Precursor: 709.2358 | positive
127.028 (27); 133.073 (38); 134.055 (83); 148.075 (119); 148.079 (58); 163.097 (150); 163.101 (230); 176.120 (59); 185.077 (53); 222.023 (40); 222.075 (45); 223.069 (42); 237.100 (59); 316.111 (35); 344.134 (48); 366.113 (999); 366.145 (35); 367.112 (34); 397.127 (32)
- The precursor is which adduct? [2M+Na]+
- Best-fit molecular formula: C16H19F2NO5
- Assign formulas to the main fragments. 148.075 C9H10NO+
- SMILES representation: CC(C)C(Oc1ccc(F)cc1F)C(=O)N1CCOC(C(=O)O)C1
- Which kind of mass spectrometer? Bruker timsTOF Pro 2
- CE: 60 eV
- CCS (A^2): 241.3
